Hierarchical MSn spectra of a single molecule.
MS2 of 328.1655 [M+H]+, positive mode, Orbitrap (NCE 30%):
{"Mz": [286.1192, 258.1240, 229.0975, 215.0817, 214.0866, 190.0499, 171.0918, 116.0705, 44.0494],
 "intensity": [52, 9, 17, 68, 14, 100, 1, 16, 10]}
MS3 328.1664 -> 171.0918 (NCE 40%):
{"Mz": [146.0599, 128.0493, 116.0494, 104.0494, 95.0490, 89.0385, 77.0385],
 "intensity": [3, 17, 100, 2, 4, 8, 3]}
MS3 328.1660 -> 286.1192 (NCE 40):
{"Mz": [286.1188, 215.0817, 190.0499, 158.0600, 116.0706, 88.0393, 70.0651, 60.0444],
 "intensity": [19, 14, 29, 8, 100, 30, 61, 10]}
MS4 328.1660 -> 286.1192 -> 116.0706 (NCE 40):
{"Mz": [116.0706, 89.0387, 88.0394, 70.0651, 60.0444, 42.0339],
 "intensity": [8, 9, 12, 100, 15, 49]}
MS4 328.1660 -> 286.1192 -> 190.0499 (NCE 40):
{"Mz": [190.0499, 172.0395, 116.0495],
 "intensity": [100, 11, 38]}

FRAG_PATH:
C18H22N3O3+ -(C7H11NO3)-> C11H11N2+
C18H22N3O3+ -(C3H6)-> C15H16N3O3+
Question: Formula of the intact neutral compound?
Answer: C18H21N3O3
Question: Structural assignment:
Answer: CCCOc1nc2ccccc2cc1C(=O)N1CCCNC(=O)C1
Question: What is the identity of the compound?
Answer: 4-(2-propoxyquinoline-3-carbonyl)-1,4-diazepan-2-one
